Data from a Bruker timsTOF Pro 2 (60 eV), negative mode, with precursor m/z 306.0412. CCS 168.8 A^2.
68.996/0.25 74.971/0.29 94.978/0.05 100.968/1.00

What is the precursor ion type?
[M-H]-
Candidate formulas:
C12H12F3NO3S (-1.7 ppm), C9H13N3O7S (+3.4 ppm), C8H16Cl2FN3O4 (-5.6 ppm), C7H11Cl2N9O (+6.9 ppm), C9H11ClF5N3O (-8.5 ppm); 71 CHNOPSFCl formulas within 10 ppm
What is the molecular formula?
C12H12F3NO3S
What's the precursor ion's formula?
C12H11F3NO3S-
What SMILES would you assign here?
O=C(CSC(F)(F)F)NCc1ccc2c(c1)OCCO2
